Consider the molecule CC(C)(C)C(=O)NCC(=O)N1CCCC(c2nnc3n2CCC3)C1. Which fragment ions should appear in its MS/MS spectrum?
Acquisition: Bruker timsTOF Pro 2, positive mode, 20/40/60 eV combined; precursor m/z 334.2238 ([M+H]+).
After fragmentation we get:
124.0879:5
136.0880:13
164.1193:31
176.1193:3
193.1462:100
233.1408:4
334.2244:39
Ion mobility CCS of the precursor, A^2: 178.6
